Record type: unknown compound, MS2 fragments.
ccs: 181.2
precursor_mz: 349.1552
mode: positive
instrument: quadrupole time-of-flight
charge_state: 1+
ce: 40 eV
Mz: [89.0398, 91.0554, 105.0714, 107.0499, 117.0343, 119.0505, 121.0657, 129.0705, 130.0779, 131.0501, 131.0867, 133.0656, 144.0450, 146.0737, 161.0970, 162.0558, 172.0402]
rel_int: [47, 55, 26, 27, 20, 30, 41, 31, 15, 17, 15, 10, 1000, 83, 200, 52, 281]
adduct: [M+H]+
formula: C21H20N2O3
smiles: COc1cccc(C2CCCN2C(=O)c2cc3ccccc3c(=O)[nH]2)c1
name: 3-[2-(3-methoxyphenyl)pyrrolidine-1-carbonyl]-1,2-dihydroisoquinolin-1-one
